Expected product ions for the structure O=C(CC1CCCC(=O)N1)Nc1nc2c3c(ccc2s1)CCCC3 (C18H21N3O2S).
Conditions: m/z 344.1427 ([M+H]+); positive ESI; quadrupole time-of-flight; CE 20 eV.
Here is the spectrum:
Low abundance [up to 5%]:
326.132 [C18H20N3OS+]
Less abundant [5 to 30%]:
247.090 [C13H15N2OS+]	205.080 [C11H13N2S+]
Abundant [over 30%]:
344.143 [C18H22N3O2S+]	98.060 [C5H8NO+]	140.071 [C7H10NO2+]
CCS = 189.7
